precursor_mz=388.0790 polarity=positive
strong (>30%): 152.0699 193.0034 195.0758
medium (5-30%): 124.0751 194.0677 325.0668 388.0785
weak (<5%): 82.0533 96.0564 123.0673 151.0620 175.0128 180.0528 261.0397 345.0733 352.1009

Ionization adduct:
[M+H]+
What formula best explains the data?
C15H13ClF3N5O2
Which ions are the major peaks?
194.0677 C7H8N5O2+, 193.0034 C8H5ClF3+
Elucidated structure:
n1(C)c(=O)[nH]c(=O)c2c1nc(NCc1ccc(Cl)c(C(F)(F)F)c1)n2C
Which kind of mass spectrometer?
Bruker timsTOF Pro 2
Collision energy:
40 eV
CCS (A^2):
182.3
